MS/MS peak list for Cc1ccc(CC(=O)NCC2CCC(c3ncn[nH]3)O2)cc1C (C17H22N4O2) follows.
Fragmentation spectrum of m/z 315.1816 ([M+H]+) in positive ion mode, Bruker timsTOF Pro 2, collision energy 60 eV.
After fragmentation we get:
77.040 5
80.051 4
82.041 5
82.066 3
83.050 4
91.055 32
92.051 6
96.057 8
98.036 10
103.055 8
104.063 8
107.061 4
108.057 35
110.072 5
117.071 12
119.086 100
122.072 8
124.088 6
134.072 28
152.083 10
Ion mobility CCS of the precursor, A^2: 180.2
